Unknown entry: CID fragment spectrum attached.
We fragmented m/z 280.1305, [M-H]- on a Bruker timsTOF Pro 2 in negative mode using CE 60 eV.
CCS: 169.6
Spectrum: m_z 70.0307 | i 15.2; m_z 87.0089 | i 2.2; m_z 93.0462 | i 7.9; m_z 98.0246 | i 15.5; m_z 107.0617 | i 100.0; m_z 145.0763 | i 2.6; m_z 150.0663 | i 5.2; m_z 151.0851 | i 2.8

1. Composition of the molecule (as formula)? C13H19N3O4
2. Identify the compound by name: 2-hydroxy-2-methyl-3-{[2-methyl-4-(propan-2-yl)pyrimidin-5-yl]formamido}propanoic acid
3. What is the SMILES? Cc1ncc(C(=O)NCC(C)(O)C(=O)O)c(C(C)C)n1
